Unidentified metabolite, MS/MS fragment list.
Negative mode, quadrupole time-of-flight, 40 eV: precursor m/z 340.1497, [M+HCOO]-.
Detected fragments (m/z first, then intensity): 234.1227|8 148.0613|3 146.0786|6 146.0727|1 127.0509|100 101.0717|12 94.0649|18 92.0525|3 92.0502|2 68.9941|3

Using [M+HCOO]-, the arithmetic 340.1497 - 44.9982 gives 295.1515 Da for M.
Mass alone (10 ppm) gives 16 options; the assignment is C12H20F3N3O2, error +2.5 ppm, RDBE 3.
Fragment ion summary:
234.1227 C10H15F3N3-, loss of C3H6O4
146.0786 C7H10F2N-, loss of C6H11FN2O4
127.0509 C5H7N2O2-, loss of C8H14F3NO2
101.0717 C4H9N2O-, loss of C9H12F3NO3
94.0649 C6H8N-, loss of C7H13F3N2O4
Structural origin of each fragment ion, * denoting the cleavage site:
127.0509 *C(=O)NCCNC(C)=O
101.0717 *NCCNC(C)=O
94.0649 *NC(*)C1CCCC1
Structure: CC(=O)NCCNC(=O)NC(C1CCCC1)C(F)(F)F (C12H20F3N3O2).
